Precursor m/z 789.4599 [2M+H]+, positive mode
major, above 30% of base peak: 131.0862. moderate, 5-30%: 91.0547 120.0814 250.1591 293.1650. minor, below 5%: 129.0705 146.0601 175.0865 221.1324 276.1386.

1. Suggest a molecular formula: C24H30N2O3
2. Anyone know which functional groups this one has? urea; benzene ring
3. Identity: 1-[(4-cyclopropylphenyl)methyl]-3-({4-[(oxan-4-yloxy)methyl]phenyl}methyl)urea
4. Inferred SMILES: O=C(NCc1ccc(COC2CCOCC2)cc1)NCc1ccc(C2CC2)cc1
5. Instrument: Bruker timsTOF Pro 2
6. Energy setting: 60 eV
7. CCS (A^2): 281.6
